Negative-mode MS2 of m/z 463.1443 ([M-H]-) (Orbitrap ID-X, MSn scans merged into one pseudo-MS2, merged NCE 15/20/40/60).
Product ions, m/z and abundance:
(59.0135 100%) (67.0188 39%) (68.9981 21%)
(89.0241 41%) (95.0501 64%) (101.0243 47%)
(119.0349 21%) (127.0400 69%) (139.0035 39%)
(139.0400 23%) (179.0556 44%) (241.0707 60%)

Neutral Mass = 464.1530
Precursor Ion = C19H27O13-
Fragments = 127.0400 C6H7O3-; 95.0501 C6H7O-; 59.0135 C2H3O2-
Diagnostic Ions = 59.0135 = acetate or sugar cross-ring ion
Formula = C19H28O13
Rdbe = 6
Class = Terpene glycosides
Np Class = Terpenoids > Monoterpenoids
Groups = carboxylic acid; ester; alcohol; methoxy; glycoside
Name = Diderroside
Smiles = COC(=O)C1=COC(OC2OC(CO)C(O)C(O)C2O)C(C(C)OC(C)=O)C1CC(=O)O
Main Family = Rubiaceae
